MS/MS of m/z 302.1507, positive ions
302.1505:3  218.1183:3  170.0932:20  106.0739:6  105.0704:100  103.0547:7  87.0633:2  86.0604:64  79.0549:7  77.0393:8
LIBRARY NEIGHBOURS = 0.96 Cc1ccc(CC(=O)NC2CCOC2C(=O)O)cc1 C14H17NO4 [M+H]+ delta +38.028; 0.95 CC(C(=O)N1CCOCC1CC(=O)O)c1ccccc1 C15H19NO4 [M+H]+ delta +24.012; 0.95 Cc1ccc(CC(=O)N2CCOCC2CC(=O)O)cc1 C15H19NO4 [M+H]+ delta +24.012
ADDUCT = [M+H]+
FORMULA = C16H19N3O3
DIAGNOSTIC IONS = 77.0393 = phenyl
SMILES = Cc1cccc(CC(=O)N2CCOCC2c2nc(C)no2)c1
INSTRUMENT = Bruker timsTOF Pro 2
COLLISION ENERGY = stepped 20/40/60 eV
CCS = 172.2
